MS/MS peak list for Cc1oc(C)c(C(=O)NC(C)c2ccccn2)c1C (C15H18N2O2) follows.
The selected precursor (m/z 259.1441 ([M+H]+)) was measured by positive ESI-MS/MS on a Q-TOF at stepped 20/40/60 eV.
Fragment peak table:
67.0543 : 60, 95.0494 : 70, 106.0654 : 52, 109.0651 : 61, 137.0604 : 1000, 259.1443 : 57
